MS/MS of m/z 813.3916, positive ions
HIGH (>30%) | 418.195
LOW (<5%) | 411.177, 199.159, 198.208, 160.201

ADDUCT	[2M+Na]+
NEUTRAL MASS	395.2020
FORMULA	C20H27F2N3O3
GROUPS	amide; tertiary amine; benzene ring; piperidine; aryl fluoride
SMILES	O=C(CNC(=O)c1ccc(F)c(F)c1)NCC1(N2CCCCC2)CCOCC1
INSTRUMENT	Bruker timsTOF Pro 2
COLLISION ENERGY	20/40/60 eV combined
CCS	284.2
